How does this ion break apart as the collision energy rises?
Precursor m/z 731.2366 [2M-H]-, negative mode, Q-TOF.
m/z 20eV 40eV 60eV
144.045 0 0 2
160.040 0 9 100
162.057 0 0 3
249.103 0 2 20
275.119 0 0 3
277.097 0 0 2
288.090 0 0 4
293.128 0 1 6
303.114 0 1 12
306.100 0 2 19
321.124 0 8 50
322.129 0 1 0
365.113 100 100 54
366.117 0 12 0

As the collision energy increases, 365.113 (C20H17N2O5-) gives way to 160.040 (C9H6NO2-) as the dominant ion.
fragments: 365.113 C20H17N2O5-, 321.124 C19H17N2O3-, 303.114 C19H15N2O2-, 249.103 C16H13N2O-, 160.040 C9H6NO2-
formula: C20H18N2O5
smiles: CC1Oc2c(cccc2C(=O)N2CCc3c(cccc3C(=O)O)C2)NC1=O
